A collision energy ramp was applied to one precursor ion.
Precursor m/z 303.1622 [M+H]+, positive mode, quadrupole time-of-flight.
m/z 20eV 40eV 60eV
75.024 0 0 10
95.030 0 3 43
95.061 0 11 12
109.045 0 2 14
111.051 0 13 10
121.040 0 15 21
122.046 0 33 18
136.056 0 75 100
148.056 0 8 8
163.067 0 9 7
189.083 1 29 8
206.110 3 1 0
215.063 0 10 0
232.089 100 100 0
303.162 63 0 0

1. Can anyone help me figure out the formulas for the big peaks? 232.089 C12H11FN3O+, 189.083 C11H10FN2+, 122.046 C6H6N2O+, 121.040 C6H5N2O+, 109.045 C7H6F+, 95.061 C5H7N2+, 95.030 C6H4F+
2. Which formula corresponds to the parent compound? C16H19FN4O
3. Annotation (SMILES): C=C(C)CNC(=O)Nc1c(C)nn(-c2ccccc2F)c1C
